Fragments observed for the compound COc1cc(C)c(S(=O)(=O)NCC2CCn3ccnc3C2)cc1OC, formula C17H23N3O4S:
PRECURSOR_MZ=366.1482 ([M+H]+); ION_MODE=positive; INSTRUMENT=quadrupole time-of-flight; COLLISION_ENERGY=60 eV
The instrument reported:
[
peak(83.061, 0.09) (C4H7N2+)
peak(107.050, 0.10) (C7H7O+)
peak(108.058, 0.12)
peak(121.029, 0.21)
peak(121.076, 1.00) (C7H9N2+)
peak(136.052, 0.32)
peak(151.076, 0.22) (C9H11O2+)
]
